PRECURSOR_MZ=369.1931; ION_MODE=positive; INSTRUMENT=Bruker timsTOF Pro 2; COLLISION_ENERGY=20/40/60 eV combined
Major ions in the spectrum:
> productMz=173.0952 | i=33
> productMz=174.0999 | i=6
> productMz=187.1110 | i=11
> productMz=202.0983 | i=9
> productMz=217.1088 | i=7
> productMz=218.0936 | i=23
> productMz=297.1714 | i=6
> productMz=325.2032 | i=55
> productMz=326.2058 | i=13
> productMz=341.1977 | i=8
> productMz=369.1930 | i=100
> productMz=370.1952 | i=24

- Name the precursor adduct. [M+H]+
- Precursor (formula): C20H25N4O3+
- Give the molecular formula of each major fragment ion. 341.1977 C19H25N4O2+; 325.2032 C19H25N4O+; 297.1714 C17H21N4O+; 217.1088 C11H13N4O+; 202.0983 C11H12N3O+
- Determine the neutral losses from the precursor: CO (carbon monoxide) to 341.1977, CO2 (carbon dioxide) to 325.2032
- Elemental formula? C20H24N4O3
- Groups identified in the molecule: carboxylic acid; amide; benzene ring; pyrrolidine
- Structure, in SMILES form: C(=O)(c1ccc(-n2nc(C)nc2C)cc1)N1C(C(=O)O)CC2CCCCC21
- Name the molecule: 1-[4-(3,5-dimethyl-1H-1,2,4-triazol-1-yl)benzoyl]-octahydro-1H-indole-2-carboxylic acid
